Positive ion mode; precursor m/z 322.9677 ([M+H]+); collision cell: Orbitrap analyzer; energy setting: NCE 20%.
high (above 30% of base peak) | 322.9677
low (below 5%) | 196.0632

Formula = C12H7IN2O
Fragments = 196.0632 C12H8N2O+
Smiles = Ic1ccc(-c2nc3ncccc3o2)cc1
